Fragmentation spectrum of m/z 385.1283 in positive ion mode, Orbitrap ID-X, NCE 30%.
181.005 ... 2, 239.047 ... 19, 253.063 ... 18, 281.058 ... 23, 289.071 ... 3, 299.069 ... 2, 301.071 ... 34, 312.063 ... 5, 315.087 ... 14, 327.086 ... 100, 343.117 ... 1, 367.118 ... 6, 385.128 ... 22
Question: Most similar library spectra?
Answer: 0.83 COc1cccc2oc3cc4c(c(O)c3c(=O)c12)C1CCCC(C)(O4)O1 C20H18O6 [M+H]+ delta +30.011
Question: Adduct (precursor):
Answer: [M+H]+
Question: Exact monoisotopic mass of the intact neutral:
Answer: 384.1209
Question: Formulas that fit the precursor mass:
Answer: C21H20O7 (+0.3 ppm), C15H21FN6OS2 (+2.1 ppm), C15H21N4O6P (+3.0 ppm), C10H22F2N2O11 (+4.8 ppm); 72 CHNOPSFCl formulas within 5 ppm
Question: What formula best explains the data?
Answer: C21H20O7
Question: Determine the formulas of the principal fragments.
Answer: 327.086 C18H15O6+, 315.087 C17H15O6+, 301.071 C16H13O6+
Question: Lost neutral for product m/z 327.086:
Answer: C3H6O
Question: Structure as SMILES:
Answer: COc1c2c(c(O)c3c(=O)c4c(OC)cccc4oc13)C1CCCC(C)(O2)O1
